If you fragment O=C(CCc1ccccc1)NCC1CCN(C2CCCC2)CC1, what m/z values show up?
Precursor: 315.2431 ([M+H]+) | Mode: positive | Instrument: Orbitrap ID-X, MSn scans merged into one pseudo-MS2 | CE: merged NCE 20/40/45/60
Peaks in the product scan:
51.0230	2
69.0697	8
91.0541	3
95.0490	2
98.0963	59
105.0697	15
115.1228	2
166.1590	46
230.1541	4
247.1806	8
315.2431	100
